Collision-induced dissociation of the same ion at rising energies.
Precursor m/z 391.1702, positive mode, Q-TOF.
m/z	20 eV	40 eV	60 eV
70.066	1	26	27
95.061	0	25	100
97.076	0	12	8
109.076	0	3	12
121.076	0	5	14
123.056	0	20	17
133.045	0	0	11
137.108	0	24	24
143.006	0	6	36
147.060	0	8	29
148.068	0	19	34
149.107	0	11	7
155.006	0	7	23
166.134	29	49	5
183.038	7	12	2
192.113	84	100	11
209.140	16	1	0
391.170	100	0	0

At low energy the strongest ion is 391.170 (C20H25ClFN4O+), but at high energy 95.061 (C5H7N2+) outgrows it.
- Which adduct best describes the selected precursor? [M+H]+
- Label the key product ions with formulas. 209.140 C10H17N4O+, 192.113 C10H14N3O+, 183.038 C10H9ClF+, 166.134 C9H16N3+, 155.006 C8H5ClF+, 149.107 C9H13N2+, 148.068 C10H9F+, 147.060 C10H8F+
- Candidate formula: C20H24ClFN4O
- Translate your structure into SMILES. Cn1nccc1C1CCCN(C(=O)NCC2(c3ccc(F)cc3Cl)CC2)C1
